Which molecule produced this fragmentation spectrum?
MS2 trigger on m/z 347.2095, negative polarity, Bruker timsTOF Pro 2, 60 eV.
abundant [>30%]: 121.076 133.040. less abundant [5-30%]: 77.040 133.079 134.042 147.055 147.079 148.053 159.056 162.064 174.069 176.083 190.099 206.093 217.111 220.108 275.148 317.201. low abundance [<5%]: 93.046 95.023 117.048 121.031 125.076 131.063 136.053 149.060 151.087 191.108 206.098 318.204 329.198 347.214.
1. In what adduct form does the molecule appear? [M-H]-
2. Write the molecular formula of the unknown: C18H28N4O3
3. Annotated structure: O=C(c1c[nH]nc1C1CCOCC1)N1CCN(CC2CCOC2)CC1
